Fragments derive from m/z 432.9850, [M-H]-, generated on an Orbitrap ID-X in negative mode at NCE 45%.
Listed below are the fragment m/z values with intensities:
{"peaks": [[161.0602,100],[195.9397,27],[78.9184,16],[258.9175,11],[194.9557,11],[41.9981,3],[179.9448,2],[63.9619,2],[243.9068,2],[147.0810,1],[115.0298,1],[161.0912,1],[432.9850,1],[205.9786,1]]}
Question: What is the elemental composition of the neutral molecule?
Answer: C18H15BrN2O4S
Question: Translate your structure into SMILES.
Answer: Cc1cc2c(cc1C)C(C(=O)NS(=O)(=O)c1cc(Br)cc(C#N)c1)CO2
